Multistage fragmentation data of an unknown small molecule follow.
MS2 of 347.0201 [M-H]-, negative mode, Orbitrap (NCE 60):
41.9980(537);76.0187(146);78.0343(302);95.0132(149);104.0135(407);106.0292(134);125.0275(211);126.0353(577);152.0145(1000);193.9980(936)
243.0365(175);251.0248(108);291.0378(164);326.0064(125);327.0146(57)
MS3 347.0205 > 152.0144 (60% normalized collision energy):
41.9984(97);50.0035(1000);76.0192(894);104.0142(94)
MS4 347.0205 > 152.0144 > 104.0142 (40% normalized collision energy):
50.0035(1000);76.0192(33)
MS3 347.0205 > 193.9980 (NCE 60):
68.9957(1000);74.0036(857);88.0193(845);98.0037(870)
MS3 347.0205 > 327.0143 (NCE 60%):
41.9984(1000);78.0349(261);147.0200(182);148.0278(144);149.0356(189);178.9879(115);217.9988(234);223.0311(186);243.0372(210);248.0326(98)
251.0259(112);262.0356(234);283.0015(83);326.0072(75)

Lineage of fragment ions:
C14H8ClF4N2O2- -(C7H4FNO2)-> C7H4ClF3N-
C14H8ClF4N2O2- -(FH)-> C14H7ClF3N2O2-
Proposed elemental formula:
C14H9ClF4N2O2
In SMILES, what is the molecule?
O=C(Nc1ccc(Cl)c(C(F)(F)F)c1)Nc1ccc(O)cc1F
